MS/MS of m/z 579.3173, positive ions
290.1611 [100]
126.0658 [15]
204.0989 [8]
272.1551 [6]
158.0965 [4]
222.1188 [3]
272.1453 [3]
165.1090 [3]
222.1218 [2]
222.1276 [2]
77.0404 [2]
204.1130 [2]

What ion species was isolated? [2M+H]+. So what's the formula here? C14H19N5O2. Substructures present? alcohol, pyrazole, pyrimidine. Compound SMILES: Cc1cc(=O)[nH]c(NC2CC(Cn3cccn3)CC2O)n1. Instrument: Bruker timsTOF Pro 2. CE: stepped 20/40/60 eV. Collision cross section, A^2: 228.4.
